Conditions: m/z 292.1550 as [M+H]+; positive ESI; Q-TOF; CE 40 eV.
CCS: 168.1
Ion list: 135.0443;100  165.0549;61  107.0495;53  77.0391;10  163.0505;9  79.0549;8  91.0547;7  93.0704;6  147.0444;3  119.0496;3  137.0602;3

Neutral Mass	291.1471
Fragments	165.0549 C9H9O3+, 147.0444 C9H7O2+, 135.0443 C8H7O2+, 107.0495 C7H7O+, 93.0704 C7H9+, 91.0547 C7H7+, 79.0549 C6H7+, 77.0391 C6H5+
Formula	C16H21NO4
Smiles	COc1ccc(C(=O)O)cc1CN1CCOC2CCCC21
